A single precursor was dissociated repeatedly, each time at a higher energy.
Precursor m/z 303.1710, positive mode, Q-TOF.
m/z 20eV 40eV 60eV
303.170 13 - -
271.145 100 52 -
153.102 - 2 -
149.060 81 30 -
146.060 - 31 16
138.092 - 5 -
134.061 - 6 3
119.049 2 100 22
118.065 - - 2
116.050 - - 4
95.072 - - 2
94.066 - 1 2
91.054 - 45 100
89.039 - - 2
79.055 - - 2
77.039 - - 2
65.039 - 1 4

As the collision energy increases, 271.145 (C16H19N2O2+) gives way to 91.054 (C7H7+) as the dominant ion.
{"adduct": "[M+H]+", "fragments": "271.145 C16H19N2O2+; 149.060 C9H9O2+; 146.060 C9H8NO+; 119.049 C8H7O+; 91.054 C7H7+", "formula": "C17H22N2O3", "smiles": "c1ccc(C(=O)N2CCC3(CC2)CNC(=O)C3)c(COC)c1"}
